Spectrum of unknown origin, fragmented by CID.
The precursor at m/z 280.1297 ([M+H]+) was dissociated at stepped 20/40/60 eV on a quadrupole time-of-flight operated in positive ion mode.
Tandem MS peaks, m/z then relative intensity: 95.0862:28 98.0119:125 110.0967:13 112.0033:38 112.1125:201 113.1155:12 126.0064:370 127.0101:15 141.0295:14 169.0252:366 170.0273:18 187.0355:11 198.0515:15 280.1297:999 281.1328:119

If [M+H]+ is correct, the neutral compound is 280.1297 - 1.0073 = 279.1224 Da.
Neutral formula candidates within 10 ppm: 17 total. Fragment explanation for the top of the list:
C13H23ClFNS +0.2 ppm, 45%
C13H17N3O4 +1.9 ppm, 77%
C11H19F2N3OS +2.6 ppm, 51%
C14H13N7 -2.9 ppm, 18%
C8H18ClN7O2 +4.9 ppm, 28%
Formula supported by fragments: C13H17N3O4, +1.9 ppm, RDBE 7.
So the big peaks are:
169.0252 C6H5N2O4+, loss of C7H13N
126.0064 C4H2N2O3+, loss of C9H16NO
112.1125 C7H14N+, loss of C6H4N2O4
112.0033 C4H2NO3+, loss of C9H16N2O
98.0119 C3H2N2O2+, loss of C10H16NO2
The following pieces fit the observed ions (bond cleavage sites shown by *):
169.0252 *C(=O)c1[nH]c(=O)[nH]c(=O)c1OC
126.0064 *Oc1c(*)[nH]c(=O)[nH]c1=O
112.1125 *N1CC2CCCC2C1
All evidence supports C13H17N3O4 with the connectivity COc1c(C(=O)N2CC3CCCC3C2)[nH]c(=O)[nH]c1=O.
